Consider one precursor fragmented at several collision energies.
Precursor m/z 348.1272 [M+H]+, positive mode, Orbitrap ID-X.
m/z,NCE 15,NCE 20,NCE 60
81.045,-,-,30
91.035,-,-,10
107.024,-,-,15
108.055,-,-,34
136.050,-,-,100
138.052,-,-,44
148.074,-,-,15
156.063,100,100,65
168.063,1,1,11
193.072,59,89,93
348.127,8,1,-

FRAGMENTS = 193.072 C8H9N4O2+, 168.063 C6H9F3NO+, 156.063 C5H9F3NO+, 148.074 C7H8N4+, 138.052 C5H7F3N+
FORMULA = C13H16F3N5O3
SMILES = Cn1c(=O)c2[nH]c(CN3CCC(O)(C(F)(F)F)C3)nc2n(C)c1=O
